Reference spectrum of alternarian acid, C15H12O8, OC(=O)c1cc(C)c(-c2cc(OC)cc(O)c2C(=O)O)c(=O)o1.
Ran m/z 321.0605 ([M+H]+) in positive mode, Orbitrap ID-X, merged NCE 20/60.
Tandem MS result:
[
115.0542 0.10
132.0569 0.06
145.0648 0.07
157.0646 0.06
160.0519 0.14
170.0363 0.14
175.0755 0.10
185.0597 0.08
188.0468 0.06
201.0546 0.12
203.0703 0.36
231.0654 0.33
257.0446 0.14
259.0603 0.07
277.0709 0.08
303.0502 1.00
]
